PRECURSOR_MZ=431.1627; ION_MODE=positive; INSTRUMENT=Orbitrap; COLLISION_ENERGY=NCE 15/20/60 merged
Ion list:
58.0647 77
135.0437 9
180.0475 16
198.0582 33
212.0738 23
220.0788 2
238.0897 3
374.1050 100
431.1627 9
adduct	[M+H]+
formula	C22H26N2O5S
smiles	COC(=O)c1c(NC(=O)Cc2ccc3c(c2)OCO3)sc2c1CC(C)(C)NC2(C)C
